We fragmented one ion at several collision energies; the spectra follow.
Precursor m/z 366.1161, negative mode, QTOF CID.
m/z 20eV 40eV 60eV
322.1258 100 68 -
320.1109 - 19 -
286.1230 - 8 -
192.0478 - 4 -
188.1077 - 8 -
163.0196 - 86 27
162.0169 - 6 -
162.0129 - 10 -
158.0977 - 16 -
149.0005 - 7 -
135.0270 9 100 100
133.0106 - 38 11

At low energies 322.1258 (C20H20NOS-) dominates the spectrum; 135.0270 (C8H7S-) does so at high energies.
Q: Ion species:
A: [M-H]-
Q: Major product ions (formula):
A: 322.1258 C20H20NOS-, 320.1109 C20H18NOS-, 158.0977 C11H12N-, 135.0270 C8H7S-, 133.0106 C8H5S-
Q: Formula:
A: C21H21NO3S
Q: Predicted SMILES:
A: O=C(C1CSc2ccccc21)N1CCC(C(=O)O)(c2ccccc2)CC1
